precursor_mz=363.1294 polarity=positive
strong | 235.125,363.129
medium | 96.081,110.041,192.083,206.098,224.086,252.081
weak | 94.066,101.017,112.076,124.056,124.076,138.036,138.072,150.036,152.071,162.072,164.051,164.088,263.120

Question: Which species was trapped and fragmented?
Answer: [M+H]+
Question: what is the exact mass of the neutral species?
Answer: 362.1213
Question: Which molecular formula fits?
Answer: C17H19FN4O2S
Question: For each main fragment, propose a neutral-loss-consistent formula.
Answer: 252.081 C11H14N3O2S+, 235.125 C13H16FN2O+, 206.098 C12H13FNO+, 192.083 C11H11FNO+, 138.036 C7H5FNO+, 124.056 C7H7FN+, 110.041 C6H5FN+, 96.081 C6H10N+
Question: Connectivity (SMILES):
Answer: O=C(CN1CCC(C(=O)Nc2ccc(F)cc2)CC1)Nc1nccs1
Question: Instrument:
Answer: Bruker timsTOF Pro 2
Question: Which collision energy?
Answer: 20/40/60 eV combined
Question: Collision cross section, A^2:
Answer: 183.1
